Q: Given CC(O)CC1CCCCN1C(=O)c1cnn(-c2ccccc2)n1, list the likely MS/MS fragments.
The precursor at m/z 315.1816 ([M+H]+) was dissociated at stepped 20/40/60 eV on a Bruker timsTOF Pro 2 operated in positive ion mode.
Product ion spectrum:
89.040(0.05)
90.037(0.02)
109.102(0.02)
116.051(0.07)
117.046(0.12)
172.052(1.00)
189.078(0.04)
201.078(0.04)
255.125(0.35)
297.172(0.32)
315.182(0.15)
